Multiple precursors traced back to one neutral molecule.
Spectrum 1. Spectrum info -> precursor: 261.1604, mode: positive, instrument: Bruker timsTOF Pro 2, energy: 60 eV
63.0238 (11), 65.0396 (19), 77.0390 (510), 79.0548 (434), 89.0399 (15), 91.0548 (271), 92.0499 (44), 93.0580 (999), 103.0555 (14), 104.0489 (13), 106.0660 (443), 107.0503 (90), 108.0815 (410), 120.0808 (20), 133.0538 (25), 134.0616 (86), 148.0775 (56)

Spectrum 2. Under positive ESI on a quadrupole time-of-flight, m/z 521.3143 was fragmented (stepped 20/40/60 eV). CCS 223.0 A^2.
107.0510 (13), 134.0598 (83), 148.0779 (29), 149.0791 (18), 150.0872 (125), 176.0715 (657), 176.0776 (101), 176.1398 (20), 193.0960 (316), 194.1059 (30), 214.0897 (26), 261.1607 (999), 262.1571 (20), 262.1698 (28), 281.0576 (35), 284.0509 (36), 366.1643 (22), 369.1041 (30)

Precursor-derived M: 260.1531 from 261.1604 as [M+H]+, 260.1535 from 521.3143 as [2M+H]+.
formula: C15H20N2O2
fragments: from the [M+H]+ precursor, 108.0815 C7H10N+; 106.0660 C7H8N+; 93.0580 C6H7N+; 91.0548 C7H7+; 77.0390 C6H5+
smiles: CC(=O)Nc1cccc(C(=O)NC2(C)CCC2)c1C
